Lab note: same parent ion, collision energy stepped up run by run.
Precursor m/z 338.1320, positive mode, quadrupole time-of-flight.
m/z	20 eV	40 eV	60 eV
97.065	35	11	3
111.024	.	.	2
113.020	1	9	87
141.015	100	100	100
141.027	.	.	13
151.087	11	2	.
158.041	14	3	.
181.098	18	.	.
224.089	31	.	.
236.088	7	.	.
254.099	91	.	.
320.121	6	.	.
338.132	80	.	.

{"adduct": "[M+H]+", "fragments": "254.099 C13H14F2NO2+, 224.089 C12H12F2NO+, 158.041 C7H6F2NO+, 151.087 C8H11N2O+, 141.015 C7H3F2O+, 113.020 C6H3F2+, 97.065 C6H9O+", "formula": "C16H17F2N3O3", "smiles": "Cc1noc(C(NC(=O)c2cc(F)ccc2F)C2CCOCC2)n1"}
